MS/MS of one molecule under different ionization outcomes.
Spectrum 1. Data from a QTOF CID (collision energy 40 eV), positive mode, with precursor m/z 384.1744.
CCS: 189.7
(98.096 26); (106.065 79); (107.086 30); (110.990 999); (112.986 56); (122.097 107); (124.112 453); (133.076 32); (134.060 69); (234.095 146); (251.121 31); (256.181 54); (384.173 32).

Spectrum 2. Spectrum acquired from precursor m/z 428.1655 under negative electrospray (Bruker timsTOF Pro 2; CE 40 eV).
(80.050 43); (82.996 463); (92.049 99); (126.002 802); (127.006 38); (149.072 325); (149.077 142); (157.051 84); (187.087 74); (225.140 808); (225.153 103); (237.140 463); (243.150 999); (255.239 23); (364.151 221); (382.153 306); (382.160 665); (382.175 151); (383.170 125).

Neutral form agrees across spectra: 383.1671 from 384.1744 as [M+H]+; 383.1673 from 428.1655 as [M+HCOO]-.
1. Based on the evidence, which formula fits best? C21H25N3O2S
2. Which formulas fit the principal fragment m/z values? from the [M+H]+ precursor, 234.095 C13H16NOS+; 124.112 C8H14N+; 122.097 C8H12N+; 110.990 C5H3OS+; 106.065 C7H8N+
3. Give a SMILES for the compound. O=C(CCc1cccnc1)NC1(C2CCCN(C(=O)c3ccsc3)C2)CC1
